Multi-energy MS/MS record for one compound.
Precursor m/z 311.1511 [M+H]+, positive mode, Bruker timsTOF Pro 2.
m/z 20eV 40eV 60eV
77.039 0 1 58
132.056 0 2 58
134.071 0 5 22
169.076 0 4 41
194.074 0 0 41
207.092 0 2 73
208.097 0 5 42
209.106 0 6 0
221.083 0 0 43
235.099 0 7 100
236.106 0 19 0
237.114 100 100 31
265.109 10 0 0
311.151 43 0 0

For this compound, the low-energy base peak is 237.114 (C14H13N4+) and the high-energy base peak is 235.099 (C14H11N4+).
Peak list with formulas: 265.109 C15H13N4O+; 237.114 C14H13N4+; 235.099 C14H11N4+; 221.083 C13H9N4+; 134.071 C7H8N3+; 132.056 C7H6N3+; 77.039 C6H5+. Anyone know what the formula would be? C17H18N4O2. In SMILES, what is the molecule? CCOC(C(=O)Nc1cnc2n[nH]c(C)c2c1)c1ccccc1.
